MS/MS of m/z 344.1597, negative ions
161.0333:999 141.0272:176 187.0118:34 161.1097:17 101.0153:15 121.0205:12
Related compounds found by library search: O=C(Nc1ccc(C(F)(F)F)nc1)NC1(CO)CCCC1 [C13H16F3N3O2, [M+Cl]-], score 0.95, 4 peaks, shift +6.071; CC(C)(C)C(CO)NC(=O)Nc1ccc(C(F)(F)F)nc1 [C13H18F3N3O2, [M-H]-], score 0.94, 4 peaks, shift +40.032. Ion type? [M-H]-. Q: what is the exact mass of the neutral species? 345.1664. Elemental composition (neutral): C16H22F3N3O2. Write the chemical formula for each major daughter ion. 161.0333 C6H4F3N2-; 141.0272 C6H3F2N2-. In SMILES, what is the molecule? CC(C)CC1(CO)CCCN1C(=O)Nc1ccc(C(F)(F)F)nc1. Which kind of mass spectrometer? Bruker timsTOF Pro 2. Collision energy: 40 eV. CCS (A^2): 178.6.
